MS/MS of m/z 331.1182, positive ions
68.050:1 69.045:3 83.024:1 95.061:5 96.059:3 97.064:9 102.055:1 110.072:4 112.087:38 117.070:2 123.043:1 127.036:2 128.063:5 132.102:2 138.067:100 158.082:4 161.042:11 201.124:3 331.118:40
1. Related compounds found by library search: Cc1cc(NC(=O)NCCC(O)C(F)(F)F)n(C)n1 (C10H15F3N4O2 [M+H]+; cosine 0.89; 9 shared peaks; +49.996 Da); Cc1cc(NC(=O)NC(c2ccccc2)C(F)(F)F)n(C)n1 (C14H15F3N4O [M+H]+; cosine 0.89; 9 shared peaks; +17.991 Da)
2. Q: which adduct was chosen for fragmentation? [M+H]+
3. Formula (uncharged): C14H14F4N4O
4. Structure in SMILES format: Cc1cc(NC(=O)NC(c2ccc(F)cc2)C(F)(F)F)n(C)n1
5. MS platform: Bruker timsTOF Pro 2
6. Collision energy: stepped 20/40/60 eV
7. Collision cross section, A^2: 176.0
